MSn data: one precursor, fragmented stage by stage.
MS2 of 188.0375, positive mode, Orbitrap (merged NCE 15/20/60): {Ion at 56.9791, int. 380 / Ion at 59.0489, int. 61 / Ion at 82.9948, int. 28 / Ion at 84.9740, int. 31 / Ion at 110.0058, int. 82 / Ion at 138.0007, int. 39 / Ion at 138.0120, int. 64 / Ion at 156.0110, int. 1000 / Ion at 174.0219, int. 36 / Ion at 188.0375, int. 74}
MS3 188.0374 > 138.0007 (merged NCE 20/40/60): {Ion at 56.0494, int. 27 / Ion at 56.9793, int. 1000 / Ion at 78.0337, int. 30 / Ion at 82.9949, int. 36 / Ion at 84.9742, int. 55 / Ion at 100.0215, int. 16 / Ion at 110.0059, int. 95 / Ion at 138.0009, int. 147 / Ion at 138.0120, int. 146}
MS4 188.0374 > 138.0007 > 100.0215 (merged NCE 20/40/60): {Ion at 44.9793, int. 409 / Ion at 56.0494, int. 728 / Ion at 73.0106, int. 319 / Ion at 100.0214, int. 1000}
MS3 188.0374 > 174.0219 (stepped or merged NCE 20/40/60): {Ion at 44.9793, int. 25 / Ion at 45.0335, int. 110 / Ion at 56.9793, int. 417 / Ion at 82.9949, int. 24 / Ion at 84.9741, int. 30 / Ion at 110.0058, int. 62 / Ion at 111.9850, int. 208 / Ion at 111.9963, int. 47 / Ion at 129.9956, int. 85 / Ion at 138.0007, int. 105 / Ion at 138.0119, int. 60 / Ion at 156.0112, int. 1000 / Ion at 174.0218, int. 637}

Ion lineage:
C7H10NO3S+ -(CH6O2)-> C6H4NOS+
C7H10NO3S+ -(CH2)-> C6H8NO3S+
Adduct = [M+H]+
Formula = C7H9NO3S
Smiles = COC(C)c1nc(C(=O)O)cs1
